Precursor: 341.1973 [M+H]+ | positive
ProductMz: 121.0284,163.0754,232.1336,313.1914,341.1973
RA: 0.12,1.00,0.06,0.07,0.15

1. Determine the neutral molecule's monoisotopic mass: 340.1899
2. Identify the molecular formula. C19H24N4O2
3. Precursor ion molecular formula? C19H25N4O2+
4. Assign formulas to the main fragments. 232.1336 C14H18NO2+; 163.0754 C10H11O2+; 121.0284 C7H5O2+
5. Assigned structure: CC(C)Oc1ccc(C(=O)N2CCC(n3cc(C4CC4)nn3)C2)cc1
6. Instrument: Orbitrap ID-X
7. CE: NCE 15
